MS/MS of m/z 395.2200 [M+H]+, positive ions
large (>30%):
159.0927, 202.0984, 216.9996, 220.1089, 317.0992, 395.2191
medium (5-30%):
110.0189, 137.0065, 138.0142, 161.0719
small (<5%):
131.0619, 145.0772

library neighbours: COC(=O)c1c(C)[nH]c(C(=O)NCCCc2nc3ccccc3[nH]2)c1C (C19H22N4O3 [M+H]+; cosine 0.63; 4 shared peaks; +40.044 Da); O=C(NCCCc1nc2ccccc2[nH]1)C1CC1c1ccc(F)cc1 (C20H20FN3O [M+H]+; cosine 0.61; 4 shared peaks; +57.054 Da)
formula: C21H26N6O2
fragments: 220.1089 C11H14N3O2+, 202.0984 C11H12N3O+, 161.0719 C9H9N2O+, 159.0927 C10H11N2+, 145.0772 C9H9N2+
groups: amide; benzene ring; imidazole; pyrazole
smiles: CC(=O)NCC1CCn2ncc(C(=O)NCCc3nc4ccccc4n3C)c2C1
instrument: Bruker timsTOF Pro 2
collision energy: stepped 20/40/60 eV
ccs: 191.1
